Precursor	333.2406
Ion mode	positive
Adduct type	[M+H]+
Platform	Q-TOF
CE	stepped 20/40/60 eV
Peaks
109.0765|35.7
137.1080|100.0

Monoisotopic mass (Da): 332.2325
What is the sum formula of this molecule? C17H28N6O
Determine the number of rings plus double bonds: 7
Structure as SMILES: CCn1nc(C)c(CN2CCCC(O)(Cc3nncn3C)C2)c1C
